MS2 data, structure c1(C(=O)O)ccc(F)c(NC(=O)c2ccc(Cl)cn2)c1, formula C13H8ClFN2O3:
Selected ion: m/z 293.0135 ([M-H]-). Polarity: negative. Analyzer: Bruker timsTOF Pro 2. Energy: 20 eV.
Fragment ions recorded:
# over 30%
249.0240 [C12H7ClFN2O-]
# 5 to 30%
293.0141 [C13H7ClFN2O3-],229.0181,222.0126
# up to 5%
221.0036
Collision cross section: 240.2
